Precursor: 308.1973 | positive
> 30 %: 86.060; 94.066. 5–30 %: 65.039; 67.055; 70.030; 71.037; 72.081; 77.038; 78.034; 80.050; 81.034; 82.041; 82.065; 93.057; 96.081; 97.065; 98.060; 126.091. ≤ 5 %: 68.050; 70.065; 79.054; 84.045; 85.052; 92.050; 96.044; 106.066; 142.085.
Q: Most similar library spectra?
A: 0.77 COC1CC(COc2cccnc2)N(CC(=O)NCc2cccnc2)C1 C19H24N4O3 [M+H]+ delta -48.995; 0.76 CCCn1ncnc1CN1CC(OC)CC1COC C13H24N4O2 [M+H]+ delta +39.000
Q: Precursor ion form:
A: [M+H]+
Q: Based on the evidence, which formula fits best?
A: C16H25N3O3
Q: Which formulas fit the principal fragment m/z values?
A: 94.066 C6H8N+; 86.060 C4H8NO+; 67.055 C5H7+
Q: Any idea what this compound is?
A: 2-[(2R,4R)-4-methoxy-2-[(pyridin-3-yloxy)methyl]pyrrolidin-1-yl]-N-propylacetamide
Q: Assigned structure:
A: CCCNC(=O)CN1CC(OC)CC1COc1cccnc1
Q: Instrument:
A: Bruker timsTOF Pro 2
Q: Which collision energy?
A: 60 eV
Q: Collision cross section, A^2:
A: 170.8
